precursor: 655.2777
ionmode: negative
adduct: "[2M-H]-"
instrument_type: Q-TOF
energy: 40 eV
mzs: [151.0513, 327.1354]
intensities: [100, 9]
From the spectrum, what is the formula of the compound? C18H20N2O4. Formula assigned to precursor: C36H39N4O8-. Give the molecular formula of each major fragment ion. 327.1354 C18H19N2O4-; 151.0513 C7H7N2O2-. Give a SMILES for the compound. C(C)C(CNC(=O)c1ccn(C)c(=O)c1)(C(=O)O)c1ccccc1.
